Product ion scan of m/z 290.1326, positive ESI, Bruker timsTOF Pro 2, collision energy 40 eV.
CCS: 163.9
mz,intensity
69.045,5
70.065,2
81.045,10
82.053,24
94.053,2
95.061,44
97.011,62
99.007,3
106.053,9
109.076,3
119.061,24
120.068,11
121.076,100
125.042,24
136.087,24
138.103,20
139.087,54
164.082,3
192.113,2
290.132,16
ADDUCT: [M+H]+
FORMULA: C15H19N3OS
NAME: N-{5H,6H,7H,8H-imidazo[1,2-a]pyridin-6-yl}-2-methyl-3-(thiophen-2-yl)propanamide
SMILES: CC(Cc1cccs1)C(=O)NC1CCc2nccn2C1
